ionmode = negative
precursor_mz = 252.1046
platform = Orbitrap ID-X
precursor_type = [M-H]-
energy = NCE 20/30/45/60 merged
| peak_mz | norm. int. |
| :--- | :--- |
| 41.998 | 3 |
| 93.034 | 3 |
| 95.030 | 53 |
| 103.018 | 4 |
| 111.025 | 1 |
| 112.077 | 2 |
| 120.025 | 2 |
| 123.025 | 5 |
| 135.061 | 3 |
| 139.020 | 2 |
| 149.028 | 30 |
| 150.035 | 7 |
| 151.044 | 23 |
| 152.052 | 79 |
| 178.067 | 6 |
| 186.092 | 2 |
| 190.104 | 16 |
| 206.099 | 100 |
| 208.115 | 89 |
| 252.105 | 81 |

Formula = C13H16FNO3
Smiles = CCC(C)N(CC(=O)O)C(=O)c1ccc(F)cc1
